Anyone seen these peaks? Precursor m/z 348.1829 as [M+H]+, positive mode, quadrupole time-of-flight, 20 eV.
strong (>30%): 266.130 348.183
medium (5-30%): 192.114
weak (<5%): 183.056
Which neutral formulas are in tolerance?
C13H27F2NO7 (+0.2 ppm), C17H30FNOS2 (+1.0 ppm), C20H21N5O (+2.9 ppm); 38 CHNOPSFCl formulas within 10 ppm
Molecular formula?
C20H21N5O
Best-matching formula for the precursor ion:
C20H22N5O+
Major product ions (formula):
266.130 C16H16N3O+; 192.114 C10H14N3O+; 183.056 C11H7N2O+
Which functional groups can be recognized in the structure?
amide, nitrile, benzene ring, indole, pyrrolidine, pyrazole
Canonical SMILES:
Cc1cnn(CC2CCCN2C(=O)c2cc3ccccc3n2CC#N)c1
